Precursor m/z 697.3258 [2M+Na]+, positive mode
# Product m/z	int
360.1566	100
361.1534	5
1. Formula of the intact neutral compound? C21H23NO3
2. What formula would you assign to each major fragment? 360.1566 C21H23NNaO3+
3. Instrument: Bruker timsTOF Pro 2
4. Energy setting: 20/40/60 eV combined
